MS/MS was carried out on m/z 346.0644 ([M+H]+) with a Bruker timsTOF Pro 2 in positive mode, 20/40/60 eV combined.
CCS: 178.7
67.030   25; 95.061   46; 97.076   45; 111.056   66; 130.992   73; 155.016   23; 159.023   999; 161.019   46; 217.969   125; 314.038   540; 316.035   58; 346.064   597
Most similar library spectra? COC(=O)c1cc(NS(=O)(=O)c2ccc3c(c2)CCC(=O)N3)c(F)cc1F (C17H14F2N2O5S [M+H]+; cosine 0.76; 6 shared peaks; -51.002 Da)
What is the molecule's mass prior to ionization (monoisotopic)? 345.0565
Candidate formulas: C11H21ClNO5PS (+1.3 ppm), C11H15N5O4S2 (+1.7 ppm), C18H16ClNO2S (-5.5 ppm), C16H10ClF2N5 (-6.2 ppm), C14H9ClFN7O (+8.7 ppm); 107 CHNOPSFCl formulas within 10 ppm
Write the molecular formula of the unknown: C11H15N5O4S2
What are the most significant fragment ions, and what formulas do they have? 314.038 C10H12N5O3S2+; 217.969 C5H4N3O3S2+; 159.023 C5H7N2O2S+; 130.992 C3H3N2O2S+; 95.061 C5H7N2+
Can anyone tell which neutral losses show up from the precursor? CH4O (methanol) to 314.038
Connectivity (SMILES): CCn1cc(S(=O)(=O)Nc2nnc(CCC(=O)OC)s2)cn1
